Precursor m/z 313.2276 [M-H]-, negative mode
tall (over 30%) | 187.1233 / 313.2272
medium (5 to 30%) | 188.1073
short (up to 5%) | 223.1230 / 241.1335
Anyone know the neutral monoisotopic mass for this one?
314.2358
Which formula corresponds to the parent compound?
C20H30N2O
Which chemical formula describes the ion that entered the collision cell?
C20H29N2O-
What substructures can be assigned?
amide; pyridine
Structure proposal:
CCCC(CCC)C(=O)Nc1c2c(nc3c1CCC3)CCCC2
Identify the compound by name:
N-{1H,2H,3H,5H,6H,7H,8H-CYCLOPENTA[B]QUINOLIN-9-YL}-2-PROPYLPENTANAMIDE
MS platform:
Orbitrap ID-X, MSn scans merged into one pseudo-MS2
Collision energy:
stepped or merged NCE 20/40/60
